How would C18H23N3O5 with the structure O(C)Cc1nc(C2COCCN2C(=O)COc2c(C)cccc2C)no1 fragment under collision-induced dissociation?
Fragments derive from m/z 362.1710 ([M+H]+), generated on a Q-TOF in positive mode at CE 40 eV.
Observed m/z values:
70.029:11 C3H4NO+ | 77.039:4 C6H5+ | 79.054:6 C6H7+ | 85.052:14 C4H7NO+ | 86.060:13 C4H8NO+ | 98.060:17 C5H8NO+ | 99.067:8 C5H9NO+ | 103.055:4 C8H7+ | 105.070:100 C8H9+ | 107.085:5 C8H11+ | 110.036:2 C4H4N3O+ | 127.063:58 C6H9NO2+ | 135.081:62 C9H11O+ | 154.062:2 C6H8N3O2+ | 163.076:3 C10H11O2+ | 196.072:2 C8H10N3O3+
Collision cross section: 187.8
